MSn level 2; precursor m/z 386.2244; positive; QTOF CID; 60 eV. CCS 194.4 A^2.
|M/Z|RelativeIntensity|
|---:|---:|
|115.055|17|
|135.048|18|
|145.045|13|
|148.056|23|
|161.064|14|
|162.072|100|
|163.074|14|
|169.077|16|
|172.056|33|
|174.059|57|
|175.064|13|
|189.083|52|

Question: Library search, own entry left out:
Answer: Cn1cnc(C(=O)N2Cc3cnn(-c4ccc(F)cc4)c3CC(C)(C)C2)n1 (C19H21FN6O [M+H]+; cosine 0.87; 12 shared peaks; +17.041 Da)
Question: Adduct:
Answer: [M+H]+
Question: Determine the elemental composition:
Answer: C22H28FN3O2
Question: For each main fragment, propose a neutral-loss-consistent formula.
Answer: 189.083 C11H10FN2+; 174.059 C10H7FN2+; 172.056 C11H7FN+
Question: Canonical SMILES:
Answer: COCC1(CC(=O)N2Cc3cnn(-c4ccc(F)cc4)c3CC(C)(C)C2)CC1
